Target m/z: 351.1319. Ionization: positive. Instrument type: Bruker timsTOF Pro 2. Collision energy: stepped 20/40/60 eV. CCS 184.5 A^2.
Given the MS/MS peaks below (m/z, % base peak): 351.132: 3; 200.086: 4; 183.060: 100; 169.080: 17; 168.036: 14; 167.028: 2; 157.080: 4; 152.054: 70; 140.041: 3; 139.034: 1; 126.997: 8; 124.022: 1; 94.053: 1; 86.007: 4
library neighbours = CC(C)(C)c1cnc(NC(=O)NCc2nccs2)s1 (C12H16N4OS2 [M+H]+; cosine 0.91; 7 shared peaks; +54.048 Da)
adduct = [M+H]+
formula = C16H22N4OS2
fragments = 200.086 C8H14N3OS+, 183.060 C8H11N2OS+, 169.080 C8H13N2S+, 168.036 C7H8N2OS+, 157.080 C7H13N2S+, 152.054 C8H10NS+, 126.997 C4H3N2OS+, 86.007 C3H4NS+
smiles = CC(C)(C)c1cnc(NC(=O)NC2(c3nccs3)CCCC2)s1
